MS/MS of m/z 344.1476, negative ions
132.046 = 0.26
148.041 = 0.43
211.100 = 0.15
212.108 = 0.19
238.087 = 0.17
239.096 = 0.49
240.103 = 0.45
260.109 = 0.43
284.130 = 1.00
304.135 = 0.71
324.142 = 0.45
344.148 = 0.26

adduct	[M-H]-
neutral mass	345.1552
candidate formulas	C15H19N7O3 (-0.2 ppm), C17H22F3NO3 (-0.9 ppm), C12H28NO8P (-1.1 ppm), C19H23NO5 (-8.0 ppm); 52 CHNOPSFCl formulas within 10 ppm
formula	C17H22F3NO3
rdbe	6
smiles	Cc1cc(NC(=O)C2CCCCC2C(F)(F)F)ccc1OCCO
instrument	Bruker timsTOF Pro 2
collision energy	20/40/60 eV combined
ccs	185.2
